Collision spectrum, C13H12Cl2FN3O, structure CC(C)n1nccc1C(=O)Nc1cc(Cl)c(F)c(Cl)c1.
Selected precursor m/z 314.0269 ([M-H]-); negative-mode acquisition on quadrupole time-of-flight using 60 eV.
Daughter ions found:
67.0306: 100
177.9639: 45
82.0661: 33
201.9631: 16
165.9867: 10
65.0147: 7
203.9404: 6
157.0196: 4
164.0277: 4
CCS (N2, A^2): 169.2
